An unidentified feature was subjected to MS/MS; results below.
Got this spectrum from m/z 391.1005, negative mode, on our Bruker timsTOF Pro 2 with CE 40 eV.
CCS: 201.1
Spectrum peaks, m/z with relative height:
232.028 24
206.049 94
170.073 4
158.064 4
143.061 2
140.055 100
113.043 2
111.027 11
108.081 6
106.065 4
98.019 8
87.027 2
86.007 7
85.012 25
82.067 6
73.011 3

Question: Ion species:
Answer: [M-H]-
Question: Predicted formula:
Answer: C18H21ClN4O2S
Question: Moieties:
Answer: urea, benzene ring, pyrazole, aryl chloride
Question: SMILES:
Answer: Cc1cc(NC(=O)N2CCC3CCC(C2)S3=O)nn1-c1cccc(Cl)c1
